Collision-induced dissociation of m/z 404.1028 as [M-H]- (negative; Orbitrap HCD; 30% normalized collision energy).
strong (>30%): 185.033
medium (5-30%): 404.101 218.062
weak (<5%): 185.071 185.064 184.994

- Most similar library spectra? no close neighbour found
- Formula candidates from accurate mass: C20H15F4N3O2 (+0.1 ppm), C21H19F3NO2P (-1.2 ppm), C16H22F2N3O3PS (+3.3 ppm), C17H17ClFN7O2 (-3.8 ppm), C19H20ClF4NO2 (-4.4 ppm); 85 CHNOPSFCl formulas within 5 ppm
- Formula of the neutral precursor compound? C20H15F4N3O2
- Name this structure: (R)-UT-155
- Annotated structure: CC(O)(Cn1ccc2cc(F)ccc21)C(=O)Nc1ccc(C#N)c(C(F)(F)F)c1
